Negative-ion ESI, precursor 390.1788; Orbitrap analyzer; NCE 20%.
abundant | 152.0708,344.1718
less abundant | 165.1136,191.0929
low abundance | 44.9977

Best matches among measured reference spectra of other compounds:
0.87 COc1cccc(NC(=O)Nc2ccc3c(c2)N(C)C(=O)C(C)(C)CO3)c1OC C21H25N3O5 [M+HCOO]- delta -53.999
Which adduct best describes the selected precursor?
[M+HCOO]-
Top-ranked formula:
C17H23N5O3
Determine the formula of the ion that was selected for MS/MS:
C18H24N5O5-
Major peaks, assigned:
344.1718 C17H22N5O3-
Compound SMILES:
COc1cc(NC(=O)Nc2c(C)nc(N(C)C)nc2C)cc(OC)c1
